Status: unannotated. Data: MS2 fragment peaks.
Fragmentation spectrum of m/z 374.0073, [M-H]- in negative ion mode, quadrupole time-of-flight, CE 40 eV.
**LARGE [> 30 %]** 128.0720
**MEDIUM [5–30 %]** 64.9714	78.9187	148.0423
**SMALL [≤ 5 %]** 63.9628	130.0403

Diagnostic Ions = 78.9187 = bromide
Formula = C14H18BrNO4S
Rdbe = 6
Smiles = O=C(O)C1CCN(S(=O)(=O)CCc2ccccc2Br)CC1
